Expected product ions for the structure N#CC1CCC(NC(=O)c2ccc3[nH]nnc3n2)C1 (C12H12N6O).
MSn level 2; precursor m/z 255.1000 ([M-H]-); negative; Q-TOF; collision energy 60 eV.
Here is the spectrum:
intense [>30%]: m/z 91.0296 / 119.0358
moderate [5-30%]: m/z 89.0139 / 90.0220
Ion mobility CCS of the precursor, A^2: 165.1
